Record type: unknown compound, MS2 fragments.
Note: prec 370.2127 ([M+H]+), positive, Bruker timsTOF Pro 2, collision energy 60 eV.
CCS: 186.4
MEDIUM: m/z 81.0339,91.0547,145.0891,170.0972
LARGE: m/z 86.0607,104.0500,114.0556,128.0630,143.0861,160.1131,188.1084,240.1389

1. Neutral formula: C21H27N3O3
2. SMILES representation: CC(=O)N(C)CC(=O)N1CCCC1c1nc(-c2ccccc2)c(C(C)C)o1
